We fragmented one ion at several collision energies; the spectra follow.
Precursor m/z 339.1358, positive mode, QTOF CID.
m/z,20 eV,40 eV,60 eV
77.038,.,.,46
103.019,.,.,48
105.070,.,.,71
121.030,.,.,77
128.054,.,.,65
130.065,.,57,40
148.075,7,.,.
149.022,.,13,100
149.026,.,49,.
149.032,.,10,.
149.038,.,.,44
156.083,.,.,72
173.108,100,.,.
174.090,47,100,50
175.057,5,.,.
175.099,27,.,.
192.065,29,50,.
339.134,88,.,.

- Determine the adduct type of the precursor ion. [M+H]+
- Which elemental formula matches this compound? C16H22N2O4S
- Structure, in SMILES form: CCOC(=O)N1CCN(S(=O)(=O)c2ccc3c(c2)CCC3)CC1
